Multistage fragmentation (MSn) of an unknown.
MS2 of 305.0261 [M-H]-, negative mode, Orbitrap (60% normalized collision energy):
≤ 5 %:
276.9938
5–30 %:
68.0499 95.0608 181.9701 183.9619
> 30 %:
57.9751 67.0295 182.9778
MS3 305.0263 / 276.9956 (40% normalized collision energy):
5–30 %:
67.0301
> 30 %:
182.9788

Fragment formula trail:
C13H10ClN4OS-, minus C2H4 gives C11H6ClN4OS-
Question: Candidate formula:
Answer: C13H11ClN4OS
Question: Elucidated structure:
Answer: CCn1nccc1C(=O)Nc1nc2c(Cl)cccc2s1
